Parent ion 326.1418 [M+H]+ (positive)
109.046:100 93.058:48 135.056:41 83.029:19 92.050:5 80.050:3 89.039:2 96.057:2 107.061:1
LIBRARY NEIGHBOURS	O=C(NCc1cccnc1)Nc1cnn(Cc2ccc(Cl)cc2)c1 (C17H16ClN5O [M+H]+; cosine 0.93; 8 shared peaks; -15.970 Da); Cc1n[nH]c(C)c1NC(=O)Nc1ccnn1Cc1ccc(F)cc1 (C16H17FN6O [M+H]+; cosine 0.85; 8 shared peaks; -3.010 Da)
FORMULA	C17H16FN5O
DIAGNOSTIC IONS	109.046 = fluorobenzyl
SMILES	O=C(NCc1cccnc1)Nc1ccnn1Cc1ccccc1F
INSTRUMENT	Bruker timsTOF Pro 2
COLLISION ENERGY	60 eV
CCS	174.3
